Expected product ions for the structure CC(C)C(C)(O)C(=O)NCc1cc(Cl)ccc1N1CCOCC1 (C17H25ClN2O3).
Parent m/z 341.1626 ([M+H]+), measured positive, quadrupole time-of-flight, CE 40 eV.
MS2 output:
210.0686 999
198.0689 63
182.0741 281
180.0584 230
168.0581 58
167.0503 50
154.0430 69
152.0273 92
146.0969 26
145.0894 41
144.0819 37
131.0739 35
117.0582 36
